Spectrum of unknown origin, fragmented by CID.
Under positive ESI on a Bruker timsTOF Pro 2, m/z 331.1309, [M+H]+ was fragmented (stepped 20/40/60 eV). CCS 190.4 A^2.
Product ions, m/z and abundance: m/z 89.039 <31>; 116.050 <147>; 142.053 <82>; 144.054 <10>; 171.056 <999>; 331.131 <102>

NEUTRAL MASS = 330.1229
FRAGMENTS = 171.056 C10H7N2O+, 142.053 C9H6N2+
FORMULA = C18H14N6O
RDBE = 15
GROUPS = amide; benzene ring; pyrazole
SMILES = O=C(Nc1cccc(-c2nnc[nH]2)c1)c1ccn(-c2ccccc2)n1
NAME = 1-phenyl-N-[3-(4H-1,2,4-triazol-3-yl)phenyl]-1H-pyrazole-3-carboxamide
